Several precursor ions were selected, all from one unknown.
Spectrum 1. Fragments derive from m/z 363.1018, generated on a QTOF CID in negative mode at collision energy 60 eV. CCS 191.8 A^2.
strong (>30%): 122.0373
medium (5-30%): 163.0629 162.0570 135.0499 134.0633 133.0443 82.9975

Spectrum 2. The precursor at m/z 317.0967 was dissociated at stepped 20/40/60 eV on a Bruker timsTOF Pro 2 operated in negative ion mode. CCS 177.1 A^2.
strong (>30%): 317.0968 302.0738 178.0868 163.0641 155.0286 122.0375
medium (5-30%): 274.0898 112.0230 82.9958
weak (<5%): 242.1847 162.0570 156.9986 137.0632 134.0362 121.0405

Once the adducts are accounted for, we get 318.1036 from 363.1018 as [M+HCOO]-; 318.1040 from 317.0967 as [M-H]-.
1. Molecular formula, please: C16H18N2O3S
2. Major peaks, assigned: from the [M+HCOO]- precursor, 162.0570 C9H8NO2-, 122.0373 C7H6O2-
3. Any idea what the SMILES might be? COc1cccc2c1OCC(NC(=O)NCc1cccs1)C2
4. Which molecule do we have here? 1-(8-methoxy-3,4-dihydro-2H-1-benzopyran-3-yl)-3-[(thiophen-2-yl)methyl]urea
